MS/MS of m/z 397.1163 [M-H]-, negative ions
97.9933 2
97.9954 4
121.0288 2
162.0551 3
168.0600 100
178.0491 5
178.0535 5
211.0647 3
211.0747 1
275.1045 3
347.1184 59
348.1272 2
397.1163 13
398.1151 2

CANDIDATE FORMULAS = C12H18N10O4S (+0.6 ppm), C16H28Cl2F4S (+2.7 ppm), C15H26O10S (-2.7 ppm), C17H20F2N4O3S (+2.9 ppm), C21H25Cl2FO2 (+5.1 ppm); 171 CHNOPSFCl formulas within 10 ppm
FORMULA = C17H20F2N4O3S
SMILES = COc1ccc(CNC(=O)N2CCN(c3nccs3)CC2)c(OC(F)F)c1
INSTRUMENT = Bruker timsTOF Pro 2
COLLISION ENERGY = 20 eV
CCS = 193.3
